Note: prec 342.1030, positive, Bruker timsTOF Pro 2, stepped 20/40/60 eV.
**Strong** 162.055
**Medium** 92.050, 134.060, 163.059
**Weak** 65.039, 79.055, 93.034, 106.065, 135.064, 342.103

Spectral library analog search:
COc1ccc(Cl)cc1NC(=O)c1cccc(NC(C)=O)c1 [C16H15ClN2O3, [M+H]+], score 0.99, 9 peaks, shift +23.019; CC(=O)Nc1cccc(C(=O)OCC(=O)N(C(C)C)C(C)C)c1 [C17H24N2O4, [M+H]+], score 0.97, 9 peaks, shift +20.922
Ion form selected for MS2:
[M+H]+
Identify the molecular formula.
C16H15N5O2S
rdbe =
12
Molecular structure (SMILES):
c1ccc(C(=O)Nc2nnc(-c3sccc3C)[nH]2)cc1NC(C)=O
